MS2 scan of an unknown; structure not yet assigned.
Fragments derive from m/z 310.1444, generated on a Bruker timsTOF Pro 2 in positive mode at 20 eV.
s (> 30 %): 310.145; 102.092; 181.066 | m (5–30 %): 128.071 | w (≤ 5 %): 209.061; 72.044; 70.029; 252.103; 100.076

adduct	[M+H]+
precursor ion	C19H20NO3+
fragments	181.066 C13H9O+, 128.071 C6H10NO2+, 102.092 C5H12NO+
diagnostic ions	100.076 = methylene-morpholinium
formula	C19H19NO3
smiles	N1(C(=O)Cc2coc3ccc4ccccc4c23)CCOCC1C
